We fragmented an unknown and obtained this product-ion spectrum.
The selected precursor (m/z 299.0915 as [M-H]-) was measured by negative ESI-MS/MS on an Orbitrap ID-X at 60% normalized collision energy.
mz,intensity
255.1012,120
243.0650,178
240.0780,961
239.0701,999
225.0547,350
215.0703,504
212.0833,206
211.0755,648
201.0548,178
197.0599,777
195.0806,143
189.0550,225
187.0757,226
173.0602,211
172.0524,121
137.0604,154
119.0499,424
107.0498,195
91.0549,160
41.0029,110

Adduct [M-H]- -> M = 299.0915 + 1.0073 = 300.0988 Da
Got 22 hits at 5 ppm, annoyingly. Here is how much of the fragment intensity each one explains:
C11H17N4O4P +0.1 ppm, 100%
C12H17ClN4O3 -0.5 ppm, 97%
C10H13FN6O4 +1.8 ppm, 98%
C17H16O5 -3.3 ppm, 100%
Coverage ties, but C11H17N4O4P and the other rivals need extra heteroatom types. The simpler C17H16O5 is right (-3.3 ppm; RDBE 10).
How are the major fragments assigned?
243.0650 C14H11O4-, loss of C3H4O
240.0780 C15H12O3-, loss of C2H3O2
239.0701 C15H11O3-, loss of C2H4O2
225.0547 C14H9O3-, loss of C3H6O2 (methyl acetate or propionic acid)
212.0833 C14H12O2-, loss of C3H3O3
211.0755 C14H11O2-, loss of C3H4O3
119.0499 C8H7O-, loss of C9H8O4
107.0498 C7H7O-, loss of C10H8O4
91.0549 C7H7-, loss of C10H8O5
Formula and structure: C17H16O5; c1(O)cc(C)c2c(c1C)Oc1c(C)cc(O)c(C)c1OC2=O
Compound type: Phenylpropanoids and polyketides / Depsides and depsidones
